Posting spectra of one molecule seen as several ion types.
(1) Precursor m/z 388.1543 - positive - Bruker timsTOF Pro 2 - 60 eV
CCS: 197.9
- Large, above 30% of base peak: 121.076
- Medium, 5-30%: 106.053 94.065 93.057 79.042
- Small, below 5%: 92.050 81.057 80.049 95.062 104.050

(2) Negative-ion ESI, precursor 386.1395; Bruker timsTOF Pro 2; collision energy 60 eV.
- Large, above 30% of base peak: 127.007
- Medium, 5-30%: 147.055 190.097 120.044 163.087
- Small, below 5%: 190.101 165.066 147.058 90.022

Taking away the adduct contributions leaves 387.1470 from 388.1543 as [M+H]+, 387.1468 from 386.1395 as [M-H]-.
formula	C19H22ClN5O2
fragments	from the [M+H]+ precursor, 121.076 C7H9N2+; 106.053 C6H6N2+; 94.065 C6H8N+; 93.057 C6H7N+; 79.042 C5H5N+
smiles	CN(C)c1ccnc(C(=O)N2CCCC(C(=O)Nc3ccc(Cl)cn3)C2)c1
